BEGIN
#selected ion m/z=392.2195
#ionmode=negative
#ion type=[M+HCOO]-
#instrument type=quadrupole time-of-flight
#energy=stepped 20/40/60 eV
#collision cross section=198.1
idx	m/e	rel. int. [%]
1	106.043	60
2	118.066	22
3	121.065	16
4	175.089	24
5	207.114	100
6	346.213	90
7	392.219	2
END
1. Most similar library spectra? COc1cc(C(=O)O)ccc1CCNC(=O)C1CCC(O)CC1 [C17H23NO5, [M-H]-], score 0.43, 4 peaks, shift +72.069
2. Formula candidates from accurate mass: C19H29N3O3 (+1.2 ppm), C17H31F2N3S (+1.8 ppm), C12H26FN9O2 (+5.6 ppm); 19 CHNOPSFCl formulas within 10 ppm
3. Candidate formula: C19H29N3O3
4. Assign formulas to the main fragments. 346.213 C19H28N3O3-; 207.114 C11H15N2O2-; 175.089 C10H11N2O-; 121.065 C8H9O-; 118.066 C8H8N-
5. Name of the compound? N-[2-(2-methoxyphenyl)ethyl]-2-({[(1r,4r)-4-methylcyclohexyl]carbamoyl}amino)acetamide
6. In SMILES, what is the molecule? COc1ccccc1CCNC(=O)CNC(=O)NC1CCC(C)CC1
